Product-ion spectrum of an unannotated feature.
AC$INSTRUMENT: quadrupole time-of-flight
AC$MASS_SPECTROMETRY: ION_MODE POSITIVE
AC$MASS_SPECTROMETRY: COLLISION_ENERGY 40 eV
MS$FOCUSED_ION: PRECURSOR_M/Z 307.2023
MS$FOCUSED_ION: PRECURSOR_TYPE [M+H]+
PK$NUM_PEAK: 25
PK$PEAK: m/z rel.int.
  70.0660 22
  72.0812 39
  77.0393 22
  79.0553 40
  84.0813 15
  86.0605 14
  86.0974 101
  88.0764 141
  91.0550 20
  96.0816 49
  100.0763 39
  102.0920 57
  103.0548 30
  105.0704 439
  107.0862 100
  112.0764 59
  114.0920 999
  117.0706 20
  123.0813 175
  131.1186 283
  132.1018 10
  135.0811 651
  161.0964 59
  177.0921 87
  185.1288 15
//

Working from [M+H]+: M = 307.2023 - 1.0073 = 306.1950 Da.
14 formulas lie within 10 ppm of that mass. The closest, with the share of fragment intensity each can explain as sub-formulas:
C10H26N8OS 0.0 ppm, 57%
C17H26N2O3 +2.2 ppm, 93%
C11H27N6O2P +5.6 ppm, 59%
C10H23FN8O2 +7.3 ppm, 59%
The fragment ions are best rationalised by C17H26N2O3 (delta +2.2 ppm, RDBE 6).
Consistent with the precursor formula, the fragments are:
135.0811 C9H11O+, loss of C8H16N2O2
131.1186 C6H15N2O+, loss of C11H12O2
123.0813 C8H11O+, loss of C9H16N2O2
114.0920 C6H12NO+, loss of C11H15NO2
105.0704 C8H9+, loss of C9H18N2O3
The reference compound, Cc1cc(C)cc(OCCC(=O)NCC2CN(C)CCO2)c1, has the formula C17H26N2O3.
